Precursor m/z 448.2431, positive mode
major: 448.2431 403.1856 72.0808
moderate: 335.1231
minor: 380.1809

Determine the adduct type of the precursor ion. [M+H]+. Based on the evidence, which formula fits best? C22H28F3N7. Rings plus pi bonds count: 11. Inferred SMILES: CC(C1CC1)n1cnc2c(NCc3cccc(C(F)(F)F)c3)nc(NCCN(C)C)nc21. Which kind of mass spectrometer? Orbitrap ID-X. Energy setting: 20% (normalized).
